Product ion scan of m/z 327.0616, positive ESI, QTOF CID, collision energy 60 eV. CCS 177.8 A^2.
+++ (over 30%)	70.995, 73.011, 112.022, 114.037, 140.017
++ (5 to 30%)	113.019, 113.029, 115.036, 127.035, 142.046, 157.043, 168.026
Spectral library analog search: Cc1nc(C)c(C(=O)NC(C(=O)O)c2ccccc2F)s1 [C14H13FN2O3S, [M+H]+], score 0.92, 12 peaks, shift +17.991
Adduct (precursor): [M+H]+
MolecularFormula: C14H12F2N2O3S
Which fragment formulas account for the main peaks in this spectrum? 157.043 C6H9N2OS+; 142.046 C7H6F2N+; 114.037 C5H8NS+; 113.029 C5H7NS+; 112.022 C5H6NS+
Equivalents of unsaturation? 9
Name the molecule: 2-(3,4-difluorophenyl)-2-[(2,4-dimethyl-1,3-thiazol-5-yl)formamido]acetic acid
Canonical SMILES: Cc1nc(C)c(C(=O)NC(C(=O)O)c2ccc(F)c(F)c2)s1
